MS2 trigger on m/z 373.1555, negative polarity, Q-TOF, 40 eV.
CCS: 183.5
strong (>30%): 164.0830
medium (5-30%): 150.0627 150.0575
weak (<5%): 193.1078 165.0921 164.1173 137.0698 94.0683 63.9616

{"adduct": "[M+HCOO]-", "formula": "C14H24N4O3S", "fragments": "164.0830 C8H10N3O-", "groups": "amide, sulfonamide, pyrrolidine, pyrazole", "smiles": "Cn1cc(C2CN(S(=O)(=O)CC(C)(C)C)CC2C(N)=O)cn1"}
